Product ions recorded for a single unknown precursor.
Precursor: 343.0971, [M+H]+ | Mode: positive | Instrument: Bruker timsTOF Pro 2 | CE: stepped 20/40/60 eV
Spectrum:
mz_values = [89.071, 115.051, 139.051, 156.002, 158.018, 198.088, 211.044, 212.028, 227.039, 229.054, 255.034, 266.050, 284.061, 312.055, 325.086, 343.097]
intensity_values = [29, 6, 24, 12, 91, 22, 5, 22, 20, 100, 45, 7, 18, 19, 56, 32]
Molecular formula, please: C14H16ClFN4O3
Give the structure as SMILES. CNC(=O)CNC(=O)NC1CCN(c2ccc(F)c(Cl)c2)C1=O
What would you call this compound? 2-({[1-(3-chloro-4-fluorophenyl)-2-oxopyrrolidin-3-yl]carbamoyl}amino)-N-methylacetamide
